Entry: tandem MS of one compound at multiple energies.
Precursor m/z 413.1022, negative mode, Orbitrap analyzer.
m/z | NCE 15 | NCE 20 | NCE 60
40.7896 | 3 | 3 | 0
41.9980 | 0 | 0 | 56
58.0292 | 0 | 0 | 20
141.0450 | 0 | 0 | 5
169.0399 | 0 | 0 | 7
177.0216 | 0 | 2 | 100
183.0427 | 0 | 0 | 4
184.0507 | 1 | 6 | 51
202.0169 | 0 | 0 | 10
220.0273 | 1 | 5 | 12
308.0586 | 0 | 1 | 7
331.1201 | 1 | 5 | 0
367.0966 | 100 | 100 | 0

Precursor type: [M+HCOO]-. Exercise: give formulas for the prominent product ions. 367.0966 C19H16ClN4O2-, 220.0273 C10H7ClN3O-, 58.0292 C2H4NO-, 41.9980 CNO-. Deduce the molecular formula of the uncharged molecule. C19H17ClN4O2. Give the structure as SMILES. NC(=O)CC(NC(=O)c1cn[nH]c1-c1ccccc1Cl)c1ccccc1.
